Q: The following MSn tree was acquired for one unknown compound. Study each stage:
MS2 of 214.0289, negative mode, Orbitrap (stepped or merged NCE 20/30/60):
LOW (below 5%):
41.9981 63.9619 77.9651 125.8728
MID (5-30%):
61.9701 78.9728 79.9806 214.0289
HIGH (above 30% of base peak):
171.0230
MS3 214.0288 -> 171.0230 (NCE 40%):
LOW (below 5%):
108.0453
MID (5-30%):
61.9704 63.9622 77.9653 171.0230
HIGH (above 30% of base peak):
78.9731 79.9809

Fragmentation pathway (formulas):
C7H8N3O3S- -(CHNO)-> C6H7N2O2S-
{"adduct": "[M-H]-", "formula": "C7H9N3O3S", "class": "Benzene and substituted derivatives / Benzenesulfonamides", "smiles": "NC(=O)NS(=O)(=O)c1ccc(N)cc1", "name": "Sulfacarbamide"}
